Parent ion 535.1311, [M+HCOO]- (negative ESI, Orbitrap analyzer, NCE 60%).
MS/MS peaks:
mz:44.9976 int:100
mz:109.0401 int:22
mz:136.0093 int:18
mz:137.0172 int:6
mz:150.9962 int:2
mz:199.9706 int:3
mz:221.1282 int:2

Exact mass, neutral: 490.1345
Best-fit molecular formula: C22H26N4O5S2
Identify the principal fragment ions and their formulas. 137.0172 C6H5N2S-; 136.0093 C6H4N2S-; 109.0401 C5H5N2O-
Neutral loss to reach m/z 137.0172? C17H22N2O7S
List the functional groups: amide, sulfonamide, piperidine, furan, thiophene
Enter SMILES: Cc1ccc(CNC(=O)C2CCN(S(=O)(=O)c3cc(-c4noc(C5CC5)n4)sc3C)CC2)o1
